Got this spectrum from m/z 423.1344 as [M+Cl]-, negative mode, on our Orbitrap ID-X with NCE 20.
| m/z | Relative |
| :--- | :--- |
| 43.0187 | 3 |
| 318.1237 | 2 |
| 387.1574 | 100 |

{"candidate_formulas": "C21H20N6O2 (+0.6 ppm), C26H25FS (-2.8 ppm), C20H33ClOS2 (-2.9 ppm); 54 CHNOPSFCl formulas within 5 ppm", "formula": "C21H20N6O2", "precursor_ion": "C21H20ClN6O2-", "fragments": "387.1574 C21H19N6O2-", "smiles": "O=C(CCCc1nc(=O)c2ccccc2[nH]1)Nc1ccc(Cn2cncn2)cc1"}
